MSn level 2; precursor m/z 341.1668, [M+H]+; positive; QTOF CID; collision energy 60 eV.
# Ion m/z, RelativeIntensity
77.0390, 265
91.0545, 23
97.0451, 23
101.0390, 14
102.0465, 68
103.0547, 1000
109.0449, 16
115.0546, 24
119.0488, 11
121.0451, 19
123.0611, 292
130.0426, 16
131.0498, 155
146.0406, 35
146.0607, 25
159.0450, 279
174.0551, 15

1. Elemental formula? C20H21FN2O2
2. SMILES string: CN(C)Cc1c(C(=O)NCCc2ccc(F)cc2)oc2ccccc12
3. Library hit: 3-[(dimethylamino)methyl]-N-[2-(4-fluorophenyl)ethyl]-1-benzofuran-2-carboxamide
